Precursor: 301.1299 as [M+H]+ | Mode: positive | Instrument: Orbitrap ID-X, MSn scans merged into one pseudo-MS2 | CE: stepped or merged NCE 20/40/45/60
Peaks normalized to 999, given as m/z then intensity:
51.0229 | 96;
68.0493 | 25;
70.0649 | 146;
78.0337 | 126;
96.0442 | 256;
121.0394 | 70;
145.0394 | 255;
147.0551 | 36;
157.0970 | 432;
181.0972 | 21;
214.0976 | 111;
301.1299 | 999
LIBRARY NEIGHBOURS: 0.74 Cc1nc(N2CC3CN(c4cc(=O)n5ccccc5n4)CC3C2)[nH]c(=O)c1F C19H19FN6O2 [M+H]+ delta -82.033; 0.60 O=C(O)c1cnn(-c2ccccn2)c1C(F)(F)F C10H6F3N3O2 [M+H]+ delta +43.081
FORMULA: C15H16N4O3
PRECURSOR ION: C15H17N4O3+
FRAGMENTS: 157.0970 C7H13N2O2+; 145.0394 C8H5N2O+; 96.0442 C5H6NO+; 78.0337 C5H4N+; 70.0649 C4H8N+
SMILES: O=C1OCCN1C1CCN(c2cc(=O)n3ccccc3n2)C1
